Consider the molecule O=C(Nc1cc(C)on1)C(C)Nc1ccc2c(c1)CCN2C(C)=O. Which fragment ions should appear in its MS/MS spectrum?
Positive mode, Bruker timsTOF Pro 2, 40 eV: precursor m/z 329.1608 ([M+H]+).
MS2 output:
abundant, > 30 % at m/z 134.084,176.095,203.119.
less abundant, 5–30 % at m/z 119.074,133.077,144.082,161.108.
low abundance, ≤ 5 % at m/z 160.100.
CCS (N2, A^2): 182.6
